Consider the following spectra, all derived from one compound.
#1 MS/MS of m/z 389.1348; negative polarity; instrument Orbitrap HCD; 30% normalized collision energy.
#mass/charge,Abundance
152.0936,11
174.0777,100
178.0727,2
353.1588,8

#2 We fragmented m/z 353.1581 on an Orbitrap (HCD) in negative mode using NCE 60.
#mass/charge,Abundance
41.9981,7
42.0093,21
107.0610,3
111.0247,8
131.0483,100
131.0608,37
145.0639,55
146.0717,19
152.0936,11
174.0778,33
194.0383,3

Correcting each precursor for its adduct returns 354.1654 from 389.1348 as [M+Cl]-, 354.1654 from 353.1581 as [M-H]-.
Formula: C15H18N10O
Fragments: from the [M+Cl]- precursor, 353.1588 C15H17N10O-; 174.0777 C8H8N5-; 152.0936 C6H10N5-
Smiles: C1Cn2nnnc2CCC1NC(=O)Nc1cccc(-n2nnnc2C)c1
